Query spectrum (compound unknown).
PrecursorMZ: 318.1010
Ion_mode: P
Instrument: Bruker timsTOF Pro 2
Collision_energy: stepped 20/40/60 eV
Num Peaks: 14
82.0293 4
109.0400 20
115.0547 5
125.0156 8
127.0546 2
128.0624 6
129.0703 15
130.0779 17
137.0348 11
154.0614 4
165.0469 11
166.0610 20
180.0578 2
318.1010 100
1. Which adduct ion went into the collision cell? [M+H]+
2. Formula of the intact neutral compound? C16H16ClN3O2
3. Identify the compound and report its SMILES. c1cc(Cl)cc(C2CCN(C(=O)c3cc(OC)ncn3)C2)c1
4. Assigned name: 4-[3-(3-chlorophenyl)pyrrolidine-1-carbonyl]-6-methoxypyrimidine
